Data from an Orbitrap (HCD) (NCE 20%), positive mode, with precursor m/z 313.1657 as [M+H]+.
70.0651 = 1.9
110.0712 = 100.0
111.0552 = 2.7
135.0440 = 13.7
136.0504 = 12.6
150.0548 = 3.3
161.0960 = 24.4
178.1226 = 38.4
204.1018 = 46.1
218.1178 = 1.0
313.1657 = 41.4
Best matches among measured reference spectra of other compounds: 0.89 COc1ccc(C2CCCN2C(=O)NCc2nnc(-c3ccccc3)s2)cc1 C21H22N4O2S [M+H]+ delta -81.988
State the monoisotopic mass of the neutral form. 312.1586
Formula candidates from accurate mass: C17H20N4O2 (-0.6 ppm), C9H24N6O4S (+1.4 ppm), C10H20N10S (-2.8 ppm), C12H23F3N4S (-3.6 ppm), C11H26Cl2N6 (-3.8 ppm); 17 CHNOPSFCl formulas within 5 ppm
Molecular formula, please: C17H20N4O2
Key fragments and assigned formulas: 204.1018 C12H14NO2+, 178.1226 C11H16NO+, 161.0960 C11H13O+, 136.0504 C6H6N3O+, 110.0712 C5H8N3+
Q: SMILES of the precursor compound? COc1ccc(C2CCCN2C(=O)Nc2ccnc(C)n2)cc1
